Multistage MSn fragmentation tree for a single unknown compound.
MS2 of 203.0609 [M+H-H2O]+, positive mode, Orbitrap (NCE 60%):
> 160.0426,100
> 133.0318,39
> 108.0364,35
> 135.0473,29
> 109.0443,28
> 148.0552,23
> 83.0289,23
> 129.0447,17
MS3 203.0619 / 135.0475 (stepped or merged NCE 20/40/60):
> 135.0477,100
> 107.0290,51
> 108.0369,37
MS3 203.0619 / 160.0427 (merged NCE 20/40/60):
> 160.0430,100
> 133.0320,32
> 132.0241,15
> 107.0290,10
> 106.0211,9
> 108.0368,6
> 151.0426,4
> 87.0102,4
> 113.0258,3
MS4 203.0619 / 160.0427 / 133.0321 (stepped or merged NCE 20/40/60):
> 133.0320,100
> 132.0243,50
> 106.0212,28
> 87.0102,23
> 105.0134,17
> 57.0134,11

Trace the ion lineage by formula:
C11H8FN2O+, minus C2H3O gives C9H5FN2+, minus CHN gives C8H4FN+
formula: C11H9FN2O2
smiles: Cc1cc(F)ccc1-n1ccc(C(=O)O)n1
name: 1-(4-fluoro-2-methylphenyl)-1H-pyrazole-3-carboxylic acid
